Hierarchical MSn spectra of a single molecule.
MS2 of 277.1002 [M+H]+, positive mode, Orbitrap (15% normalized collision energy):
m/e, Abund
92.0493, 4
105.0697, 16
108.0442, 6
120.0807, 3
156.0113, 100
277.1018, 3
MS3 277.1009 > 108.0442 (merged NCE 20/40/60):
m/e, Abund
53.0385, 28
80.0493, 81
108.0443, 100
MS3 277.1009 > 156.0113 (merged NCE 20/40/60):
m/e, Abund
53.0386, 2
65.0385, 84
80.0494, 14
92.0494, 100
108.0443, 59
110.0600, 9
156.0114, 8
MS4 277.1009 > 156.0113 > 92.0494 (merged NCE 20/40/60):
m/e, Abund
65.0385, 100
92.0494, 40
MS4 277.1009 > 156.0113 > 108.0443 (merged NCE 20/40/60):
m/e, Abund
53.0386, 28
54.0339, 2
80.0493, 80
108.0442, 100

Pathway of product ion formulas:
C14H17N2O2S+ -(C8H11N)-> C6H6NO2S+ -(O2S)-> C6H6N+
C14H17N2O2S+ -(C8H11N)-> C6H6NO2S+ -(OS)-> C6H6NO+
Q: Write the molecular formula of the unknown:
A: C14H16N2O2S
Q: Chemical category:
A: Benzenesulfonamides
Q: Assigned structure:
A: c1cc(N)ccc1S(=O)(=O)NCCc1ccccc1
